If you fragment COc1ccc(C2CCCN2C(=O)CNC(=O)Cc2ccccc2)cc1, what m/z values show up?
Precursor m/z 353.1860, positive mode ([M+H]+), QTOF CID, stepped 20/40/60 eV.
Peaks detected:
big peaks (above 30% of base peak): 161.096 [C11H13O+], 178.124 [C11H16NO+], 353.187 [C21H25N2O3+]
mid-size peaks (5-30%): 119.050 [C8H7O+], 128.064 [C10H8+]
CCS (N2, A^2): 261.9
